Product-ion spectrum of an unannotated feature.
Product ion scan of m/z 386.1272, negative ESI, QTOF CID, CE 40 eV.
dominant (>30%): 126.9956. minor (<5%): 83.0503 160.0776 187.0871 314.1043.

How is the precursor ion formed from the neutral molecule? [M-H]-. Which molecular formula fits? C20H22ClN3O3. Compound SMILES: CC(Oc1ccccc1Cl)C(=O)NC1CCN(C(=O)c2ccncc2)CC1.
